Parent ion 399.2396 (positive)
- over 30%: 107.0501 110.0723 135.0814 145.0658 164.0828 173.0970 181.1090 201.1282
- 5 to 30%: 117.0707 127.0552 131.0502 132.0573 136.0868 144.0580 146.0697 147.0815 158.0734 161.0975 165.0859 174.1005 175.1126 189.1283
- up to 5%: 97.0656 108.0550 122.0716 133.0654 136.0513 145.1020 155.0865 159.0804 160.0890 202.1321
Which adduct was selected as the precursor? [M+H]+. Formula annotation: C22H30N4O3. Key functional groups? lactam; secondary amine; benzene ring; pyrazole. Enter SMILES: CCOc1ccc(C2(CNC3CCN(c4cnn(C)c4)C3=O)CCOCC2)cc1. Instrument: Bruker timsTOF Pro 2. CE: 40 eV. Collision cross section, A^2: 206.6.
